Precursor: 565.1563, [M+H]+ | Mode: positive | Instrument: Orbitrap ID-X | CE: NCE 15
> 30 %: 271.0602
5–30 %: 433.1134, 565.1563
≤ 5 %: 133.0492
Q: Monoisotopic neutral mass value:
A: 564.1479
Q: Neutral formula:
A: C26H28O14
Q: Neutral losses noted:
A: C5H8O4 (an anhydropentose) to 433.1134
Q: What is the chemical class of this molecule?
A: Flavonoids / Flavonoid glycosides
Q: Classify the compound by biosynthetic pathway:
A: Shikimates and Phenylpropanoids; Flavonoids; Flavones
Q: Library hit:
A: apiin
Q: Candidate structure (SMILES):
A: O=c1cc(-c2ccc(O)cc2)oc2cc(OC3OC(CO)C(O)C(O)C3OC3OCC(O)(CO)C3O)cc(O)c12
Q: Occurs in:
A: Petroselinum crispum, Linum salsoloides and others
